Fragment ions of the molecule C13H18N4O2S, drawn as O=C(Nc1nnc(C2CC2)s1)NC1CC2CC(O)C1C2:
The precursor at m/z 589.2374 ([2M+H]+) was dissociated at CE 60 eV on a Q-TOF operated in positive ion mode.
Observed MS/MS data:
168.023[100] [C6H6N3OS+]
128.108[99] [C7H14NO+]
142.043[12] [C5H8N3S+]
110.098[6] [C7H12N+]
93.070[3] [C7H9+]
84.081[3] [C5H10N+]
CCS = 245.7
